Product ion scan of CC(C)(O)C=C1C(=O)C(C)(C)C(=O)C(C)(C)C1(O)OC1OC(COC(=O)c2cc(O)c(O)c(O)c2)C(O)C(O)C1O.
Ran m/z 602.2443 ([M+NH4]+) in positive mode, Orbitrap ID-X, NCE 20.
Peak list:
Peak m/z,Abundance,label
59.049,3,C3H7O+
135.080,3,C9H11O+
137.096,5,C9H13O+
153.018,15,C7H5O4+
165.091,5,C10H13O2+
177.128,5,C12H17O+
179.107,13,C11H15O2+
191.143,3,C13H19O+
205.123,4,C13H17O2+
207.139,6,C13H19O2+
209.154,47,C13H21O2+
221.117,5,C13H17O3+
221.154,24,C14H21O2+
235.133,7,C14H19O3+
237.149,100,C14H21O3+
315.072,6,C13H15O9+
